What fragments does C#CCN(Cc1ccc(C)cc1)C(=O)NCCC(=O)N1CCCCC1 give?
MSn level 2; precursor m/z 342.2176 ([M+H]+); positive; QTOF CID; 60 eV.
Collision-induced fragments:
<peaks>
77.039; 99 (C6H5+)
79.055; 101 (C6H7+)
84.082; 26 (C5H10N+)
86.097; 219 (C5H12N+)
103.055; 93 (C8H7+)
105.070; 1000 (C8H9+)
112.077; 190 (C6H10NO+)
112.113; 24 (C7H14N+)
140.108; 185 (C8H14NO+)
</peaks>
Ion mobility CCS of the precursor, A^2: 188.0
